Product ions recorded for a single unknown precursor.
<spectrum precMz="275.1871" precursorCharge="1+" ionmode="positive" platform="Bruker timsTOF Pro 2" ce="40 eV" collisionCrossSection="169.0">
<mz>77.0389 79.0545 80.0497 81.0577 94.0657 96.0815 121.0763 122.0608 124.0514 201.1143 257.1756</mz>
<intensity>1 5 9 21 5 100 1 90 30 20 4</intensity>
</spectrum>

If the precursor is [M+H]+, then M = 275.1871 - 1.0073 = 274.1798 Da.
The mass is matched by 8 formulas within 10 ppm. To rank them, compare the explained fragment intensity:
C15H22N4O +1.7 ppm, 100%
C12H23FN4O2 -2.5 ppm, 99%
C13H27N2O2P -4.3 ppm, 68%
C14H27ClN2O -5.0 ppm, 61%
C8H19FN10 +7.3 ppm, 56%
C15H22N4O explains the most fragment signal, so it is taken as the formula (+1.7 ppm, 7 rings plus double bonds).
MS2 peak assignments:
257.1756 C15H21N4+, loss of water (H2O)
201.1143 C11H13N4+, loss of C4H10O
124.0514 C5H6N3O+, loss of C10H17N
122.0608 C7H8NO+, loss of C8H15N3
96.0815 C6H10N+, loss of C9H13N3O
94.0657 C6H8N+, loss of C9H15N3O
81.0577 C5H7N+, loss of C10H16N3O
80.0497 C5H6N+, loss of C10H17N3O
79.0545 C6H7+, loss of C9H16N4O
Fragment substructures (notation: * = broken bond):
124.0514 *C(=O)Nc1cc(C)n(*)n1
122.0608 *C(=O)c1ccc(C)n1C
96.0815 *c1ccc(C)n1C
94.0657 *c1ccc(C)n1C
Correct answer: CCC(C)n1nc(NC(=O)c2ccc(C)n2C)cc1C with formula C15H22N4O
